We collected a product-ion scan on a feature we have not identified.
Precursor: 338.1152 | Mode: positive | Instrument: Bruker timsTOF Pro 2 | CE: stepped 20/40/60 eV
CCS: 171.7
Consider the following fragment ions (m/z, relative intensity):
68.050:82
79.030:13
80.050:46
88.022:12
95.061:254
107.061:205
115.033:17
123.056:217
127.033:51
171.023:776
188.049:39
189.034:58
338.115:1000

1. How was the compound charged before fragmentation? [M+H]+
2. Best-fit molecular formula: C13H18F3N3O2S
3. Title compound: N-[1-(trifluoromethyl)cyclohexyl]-5H,6H,7H-pyrrolo[1,2-a]imidazole-3-sulfonamide
4. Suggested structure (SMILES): O=S(=O)(NC1(C(F)(F)F)CCCCC1)c1cnc2n1CCC2
